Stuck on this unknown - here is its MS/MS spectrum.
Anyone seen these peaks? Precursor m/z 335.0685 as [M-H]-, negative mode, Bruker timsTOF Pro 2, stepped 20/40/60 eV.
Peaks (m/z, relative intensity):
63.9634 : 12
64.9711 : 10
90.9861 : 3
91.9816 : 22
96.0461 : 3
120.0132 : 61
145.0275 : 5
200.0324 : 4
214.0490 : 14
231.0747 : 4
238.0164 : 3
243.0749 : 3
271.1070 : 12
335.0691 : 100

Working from [M-H]-: M = 335.0685 + 1.0073 = 336.0758 Da.
A 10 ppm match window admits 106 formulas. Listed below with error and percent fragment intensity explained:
C13H15F3N2O3S +0.7 ppm, 100%
C11H12N8O3S +1.4 ppm, 100%
C9H17N6O4PS -3.5 ppm, 100%
Candidates C13H15F3N2O3S and C11H12N8O3S share identical fragment coverage; final call C13H15F3N2O3S (+0.7 ppm, RDBE 6).
Reading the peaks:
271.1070 C13H14F3N2O-, loss of sulfur dioxide (O2S)
231.0747 C10H10F3N2O-, loss of C3H4O2S
214.0490 C10H7F3NO-, loss of C3H7NO2S
200.0324 C9H5F3NO-, loss of C4H9NO2S
145.0275 C7H4F3-, loss of C6H10N2O3S
120.0132 C3H6NO2S-, loss of C10H8F3NO
91.9816 CH2NO2S-, loss of C12H12F3NO
64.9711 HO2S-, loss of C13H13F3N2O
63.9634 O2S-, loss of C13H14F3N2O
The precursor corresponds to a C13H15F3N2O3S species with structure O=C(CN1CCCS1(=O)=O)NCc1ccc(C(F)(F)F)cc1.
